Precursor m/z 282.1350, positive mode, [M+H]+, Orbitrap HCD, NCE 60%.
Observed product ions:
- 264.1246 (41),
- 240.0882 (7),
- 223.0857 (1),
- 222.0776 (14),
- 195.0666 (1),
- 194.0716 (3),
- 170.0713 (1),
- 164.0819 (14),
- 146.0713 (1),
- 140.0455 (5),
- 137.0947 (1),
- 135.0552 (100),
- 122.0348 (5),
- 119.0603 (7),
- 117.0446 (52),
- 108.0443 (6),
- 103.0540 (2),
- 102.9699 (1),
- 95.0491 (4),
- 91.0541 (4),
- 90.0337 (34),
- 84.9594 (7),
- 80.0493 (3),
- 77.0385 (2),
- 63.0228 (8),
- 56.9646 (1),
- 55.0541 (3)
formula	C15H15N5O
smiles	Cc1nc(C(=O)Nc2cc3n(n2)CCCC3)ccc1C#N
